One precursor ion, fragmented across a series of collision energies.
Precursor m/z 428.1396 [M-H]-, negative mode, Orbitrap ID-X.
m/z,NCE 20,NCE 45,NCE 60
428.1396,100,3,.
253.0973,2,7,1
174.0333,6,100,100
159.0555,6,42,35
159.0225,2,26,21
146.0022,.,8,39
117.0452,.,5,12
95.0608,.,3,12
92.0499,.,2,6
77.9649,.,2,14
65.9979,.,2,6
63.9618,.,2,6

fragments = 95.0608 C5H7N2-; 77.9649 NO2S-
formula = C20H23N5O4S
smiles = CCn1cnc(S(=O)(=O)N2CCC(C(=O)Nc3cccc(-c4ccno4)c3)CC2)c1
name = 1-[(1-ETHYL-1H-IMIDAZOL-4-YL)SULFONYL]-N-[3-(1,2-OXAZOL-5-YL)PHENYL]PIPERIDINE-4-CARBOXAMIDE
